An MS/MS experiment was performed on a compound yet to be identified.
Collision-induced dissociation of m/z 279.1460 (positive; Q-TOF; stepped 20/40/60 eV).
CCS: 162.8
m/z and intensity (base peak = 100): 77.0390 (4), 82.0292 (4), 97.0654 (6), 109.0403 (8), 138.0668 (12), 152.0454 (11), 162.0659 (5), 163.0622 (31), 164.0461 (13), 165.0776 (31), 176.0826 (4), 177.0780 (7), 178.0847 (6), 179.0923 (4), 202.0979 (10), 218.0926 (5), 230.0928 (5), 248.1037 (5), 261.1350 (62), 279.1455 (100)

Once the [M+H]+ adduct is accounted for, M = 279.1460 - 1.0073 = 278.1387 Da.
At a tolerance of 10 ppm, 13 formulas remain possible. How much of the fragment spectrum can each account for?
C13H18N4O3 +3.0 ppm, 98%
C13H26O2S2 +4.7 ppm, 63%
C8H19ClN8O +6.1 ppm, 51%
Peak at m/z 248.1037: consistent with C12H14N3O3+ from C13H18N4O3, impossible for C13H26O2S2.
Fragment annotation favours C13H18N4O3, with a +3.0 ppm error and RDBE of 7.
Explained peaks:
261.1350 C13H17N4O2+, loss of water (H2O)
230.0928 C12H12N3O2+, loss of CH7NO
202.0979 C11H12N3O+, loss of C2H7NO2
177.0780 C8H9N4O+, loss of C5H10O2
165.0776 C7H9N4O+, loss of C6H10O2
163.0622 C7H7N4O+, loss of C6H12O2
97.0654 C6H9O+, loss of C7H10N4O2
Likely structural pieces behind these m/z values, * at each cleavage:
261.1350 *C1(CN(C)c2ncnc3onc(C)c23)CCOCC1
177.0780 *CN(C)c1ncnc2onc(C)c12
165.0776 *N(C)c1ncnc2onc(C)c12
163.0622 *N(C)c1ncnc2onc(C)c12
Correct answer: Cc1noc2ncnc(N(C)CC3(O)CCOCC3)c12 with formula C13H18N4O3
